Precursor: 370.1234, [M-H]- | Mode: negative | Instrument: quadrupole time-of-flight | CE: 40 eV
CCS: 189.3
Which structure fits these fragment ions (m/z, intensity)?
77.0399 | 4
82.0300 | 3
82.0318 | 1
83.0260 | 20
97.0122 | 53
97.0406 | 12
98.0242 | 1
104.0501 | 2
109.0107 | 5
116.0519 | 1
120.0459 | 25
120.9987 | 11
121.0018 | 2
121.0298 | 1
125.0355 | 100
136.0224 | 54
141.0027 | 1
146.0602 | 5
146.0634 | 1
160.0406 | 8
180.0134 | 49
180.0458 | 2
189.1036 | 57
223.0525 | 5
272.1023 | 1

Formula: C19H21N3O3S
Groups: amide, benzene ring, piperazine, thiophene
Smiles: Cc1ccc(C(=O)NCC(=O)N2CCN(C(=O)c3ccccc3)CC2)s1
Name: N-[2-(4-benzoylpiperazin-1-yl)-2-oxoethyl]-5-methylthiophene-2-carboxamide
